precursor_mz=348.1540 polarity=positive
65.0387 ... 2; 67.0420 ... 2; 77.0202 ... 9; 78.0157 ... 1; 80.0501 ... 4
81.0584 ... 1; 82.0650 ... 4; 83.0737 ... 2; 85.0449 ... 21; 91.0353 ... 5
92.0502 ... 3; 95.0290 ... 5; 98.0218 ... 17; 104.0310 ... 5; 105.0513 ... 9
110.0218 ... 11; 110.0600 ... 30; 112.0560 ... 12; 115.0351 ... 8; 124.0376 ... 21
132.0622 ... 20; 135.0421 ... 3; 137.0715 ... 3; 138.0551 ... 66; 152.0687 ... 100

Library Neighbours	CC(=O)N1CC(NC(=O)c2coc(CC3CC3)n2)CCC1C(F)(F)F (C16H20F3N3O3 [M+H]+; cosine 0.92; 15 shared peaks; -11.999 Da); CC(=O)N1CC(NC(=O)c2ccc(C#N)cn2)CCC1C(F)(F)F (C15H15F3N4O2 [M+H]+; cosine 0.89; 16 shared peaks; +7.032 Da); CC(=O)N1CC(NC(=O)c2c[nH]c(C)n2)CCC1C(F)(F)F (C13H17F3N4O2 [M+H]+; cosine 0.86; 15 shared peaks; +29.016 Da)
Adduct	[M+H]+
Formula	C15H20F3N3O3
Fragments	152.0687 C6H9F3N+, 138.0551 C7H8NO2+, 110.0600 C6H8NO+
Smiles	CCCc1nc(C(=O)NC2CCC(C(F)(F)F)N(C(C)=O)C2)co1
Name	N-[1-acetyl-6-(trifluoromethyl)piperidin-3-yl]-2-propyl-1,3-oxazole-4-carboxamide
Instrument	Bruker timsTOF Pro 2
Collision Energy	60 eV
Ccs	172.2
